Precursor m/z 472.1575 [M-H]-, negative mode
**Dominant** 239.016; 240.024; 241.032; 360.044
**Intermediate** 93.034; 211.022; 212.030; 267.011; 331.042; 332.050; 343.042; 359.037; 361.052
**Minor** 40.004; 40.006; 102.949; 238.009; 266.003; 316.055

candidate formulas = C18H33FNO8PS (-0.2 ppm), C25H29Cl2N3O2 (+2.3 ppm), C28H27NO4S (-2.8 ppm); 131 CHNOPSFCl formulas within 5 ppm
formula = C28H27NO4S
fragments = 241.032 C14H9O2S-, 240.024 C14H8O2S-, 239.016 C14H7O2S-
class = Organooxygen compounds / Carbonyl compounds
groups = ketone; phenol; tertiary amine; benzene ring; piperidine; thiophene
smiles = O=C(c1ccc(OCCN2CCCCC2)cc1)c1c(-c2ccc(O)cc2)sc2cc(O)ccc12
name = raloxifene
instrument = Orbitrap ID-X
collision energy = 60% (normalized)
